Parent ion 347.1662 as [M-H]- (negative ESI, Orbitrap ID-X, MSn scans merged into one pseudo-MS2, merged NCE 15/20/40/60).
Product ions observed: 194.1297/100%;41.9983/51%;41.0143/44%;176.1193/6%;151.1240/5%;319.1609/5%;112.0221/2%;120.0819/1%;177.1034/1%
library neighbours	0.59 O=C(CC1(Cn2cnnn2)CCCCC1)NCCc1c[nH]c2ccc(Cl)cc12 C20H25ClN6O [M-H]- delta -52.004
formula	C16H24N6OS
precursor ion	C16H23N6OS-
fragments	41.9983 CNO-
smiles	Cc1csc(CCNC(=O)CC2(Cn3cnnn3)CCCCC2)n1
